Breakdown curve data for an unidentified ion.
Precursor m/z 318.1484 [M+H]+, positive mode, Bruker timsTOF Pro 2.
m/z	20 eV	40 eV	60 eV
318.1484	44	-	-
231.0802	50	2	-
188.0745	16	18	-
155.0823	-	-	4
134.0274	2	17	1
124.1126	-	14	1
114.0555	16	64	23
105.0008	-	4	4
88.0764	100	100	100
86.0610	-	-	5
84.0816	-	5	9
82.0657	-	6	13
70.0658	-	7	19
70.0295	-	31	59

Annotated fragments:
231.0802 C9H15N2O3S+, 188.0745 C8H14NO2S+, 134.0274 C4H8NO2S+, 114.0555 C5H8NO2+, 88.0764 C4H10NO+, 82.0657 C5H8N+, 70.0658 C4H8N+, 70.0295 C3H4NO+
What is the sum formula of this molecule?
C13H23N3O4S
Elucidated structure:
O=C(NC1CCCN(S(=O)(=O)C2CC2)C1)N1CCOCC1
Which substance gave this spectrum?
N-[(3R)-1-(cyclopropanesulfonyl)piperidin-3-yl]morpholine-4-carboxamide
